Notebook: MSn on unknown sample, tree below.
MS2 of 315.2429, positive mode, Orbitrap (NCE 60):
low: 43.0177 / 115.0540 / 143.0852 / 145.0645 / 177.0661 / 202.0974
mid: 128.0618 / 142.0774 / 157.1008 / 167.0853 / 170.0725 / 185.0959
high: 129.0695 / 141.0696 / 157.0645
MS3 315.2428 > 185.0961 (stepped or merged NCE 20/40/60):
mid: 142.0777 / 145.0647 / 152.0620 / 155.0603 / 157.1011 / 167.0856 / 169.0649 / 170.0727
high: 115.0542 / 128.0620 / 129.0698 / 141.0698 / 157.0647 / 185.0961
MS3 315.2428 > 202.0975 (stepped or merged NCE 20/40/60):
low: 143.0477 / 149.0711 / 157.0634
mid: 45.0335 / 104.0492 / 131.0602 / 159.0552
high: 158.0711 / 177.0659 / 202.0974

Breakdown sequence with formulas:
C20H31N2O+ -(C7H18N2)-> C13H13O+
{"adduct": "[M+H]+", "formula": "C20H30N2O", "smiles": "CCOc1ccc2ccccc2c1CNCCCN(CC)CC"}
